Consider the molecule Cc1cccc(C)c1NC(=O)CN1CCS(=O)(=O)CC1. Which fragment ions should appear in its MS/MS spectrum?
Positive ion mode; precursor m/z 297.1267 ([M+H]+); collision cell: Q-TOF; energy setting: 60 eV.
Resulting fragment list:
mz,intensity
68.0493,3
82.0654,48
83.0735,23
91.0531,2
104.0166,14
105.0694,3
118.0317,2
120.0113,17
148.0432,100
150.0381,6
Ion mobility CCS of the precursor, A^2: 172.0
